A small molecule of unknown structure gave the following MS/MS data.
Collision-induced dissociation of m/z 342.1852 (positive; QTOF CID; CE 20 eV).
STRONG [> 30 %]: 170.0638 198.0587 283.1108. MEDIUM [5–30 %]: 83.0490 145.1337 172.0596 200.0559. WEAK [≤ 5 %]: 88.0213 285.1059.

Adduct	[M+H]+
Formula	C16H27N3O3S
Smiles	CCN(CC(=O)NC(C)C)C(=O)C1CSCN1C(=O)C1CCC1
